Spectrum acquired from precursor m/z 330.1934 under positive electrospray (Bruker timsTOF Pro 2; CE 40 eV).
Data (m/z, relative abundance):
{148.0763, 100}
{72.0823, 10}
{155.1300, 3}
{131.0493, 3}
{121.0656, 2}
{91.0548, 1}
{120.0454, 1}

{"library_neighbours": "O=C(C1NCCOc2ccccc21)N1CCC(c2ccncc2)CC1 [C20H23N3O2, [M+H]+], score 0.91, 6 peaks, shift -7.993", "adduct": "[M+H]+", "formula": "C17H23N5O2", "fragments": "155.1300 C7H15N4+, 148.0763 C9H10NO+, 72.0823 C4H10N+", "name": "N-{1-[2-(dimethylamino)ethyl]-1H-pyrazol-3-yl}-2,3,4,5-tetrahydro-1,4-benzoxazepine-5-carboxamide", "smiles": "CN(C)CCn1ccc(NC(=O)C2NCCOc3ccccc32)n1"}
